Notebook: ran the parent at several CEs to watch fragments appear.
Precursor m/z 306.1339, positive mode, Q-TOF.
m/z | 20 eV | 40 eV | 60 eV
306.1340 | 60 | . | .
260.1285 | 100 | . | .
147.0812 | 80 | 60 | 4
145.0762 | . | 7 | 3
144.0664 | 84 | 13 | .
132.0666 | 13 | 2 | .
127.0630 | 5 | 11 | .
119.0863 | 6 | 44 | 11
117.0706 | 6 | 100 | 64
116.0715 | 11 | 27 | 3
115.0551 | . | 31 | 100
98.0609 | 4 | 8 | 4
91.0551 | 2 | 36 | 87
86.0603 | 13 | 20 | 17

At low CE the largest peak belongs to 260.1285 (C15H18NO3+); by high CE, 115.0551 (C9H7+) is largest.
Q: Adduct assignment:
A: [M+H]+
Q: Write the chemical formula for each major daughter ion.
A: 260.1285 C15H18NO3+; 147.0812 C10H11O+; 144.0664 C6H10NO3+; 132.0666 C5H10NO3+; 127.0630 C6H9NO2+; 119.0863 C9H11+; 117.0706 C9H9+; 116.0715 C5H10NO2+
Q: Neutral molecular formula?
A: C16H19NO5
Q: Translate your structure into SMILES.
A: O=C(O)C1COCCN1C(=O)COc1ccc2c(c1)CCC2
